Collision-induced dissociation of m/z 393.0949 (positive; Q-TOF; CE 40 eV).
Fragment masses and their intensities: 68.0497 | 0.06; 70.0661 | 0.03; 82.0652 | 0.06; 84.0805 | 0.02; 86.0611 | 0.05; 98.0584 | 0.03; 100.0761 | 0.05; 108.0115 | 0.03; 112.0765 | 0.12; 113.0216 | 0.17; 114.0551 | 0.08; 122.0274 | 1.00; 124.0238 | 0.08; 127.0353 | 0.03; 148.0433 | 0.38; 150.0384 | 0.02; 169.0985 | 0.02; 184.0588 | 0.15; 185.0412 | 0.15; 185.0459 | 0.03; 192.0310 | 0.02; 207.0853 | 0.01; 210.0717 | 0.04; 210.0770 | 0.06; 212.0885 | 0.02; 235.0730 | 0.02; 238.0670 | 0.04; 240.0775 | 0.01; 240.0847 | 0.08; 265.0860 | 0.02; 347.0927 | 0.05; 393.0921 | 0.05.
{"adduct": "[M+H]+", "candidate_formulas": "C15H13FN6O6 (-1.1 ppm), C12H19F3N2O7S (+2.8 ppm), C21H17ClN4S (+3.5 ppm); 192 CHNOPSFCl formulas within 10 ppm", "formula": "C12H19F3N2O7S", "precursor_ion": "C12H20F3N2O7S+", "fragments": "240.0847 C9H13F3NO3+, 148.0433 C5H10NO2S+, 122.0274 C3H8NO2S+, 114.0551 C5H8NO2+, 113.0216 C3H4F3O+, 112.0765 C6H10NO+, 82.0652 C5H8N+, 68.0497 C4H6N+", "smiles": "CS(=O)(=O)N(CC(=O)O)CC1CN(C(=O)COCC(F)(F)F)CCO1"}
